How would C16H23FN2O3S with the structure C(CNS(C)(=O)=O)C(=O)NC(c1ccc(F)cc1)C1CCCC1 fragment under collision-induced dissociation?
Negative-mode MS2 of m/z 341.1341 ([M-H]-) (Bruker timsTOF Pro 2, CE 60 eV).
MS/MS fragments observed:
78.973 [597] 78.985 [111] 93.054 [65] 93.997 [981] 95.030 [999] 109.044 [86] 137.042 [349] 189.111 [46] 234.133 [41]
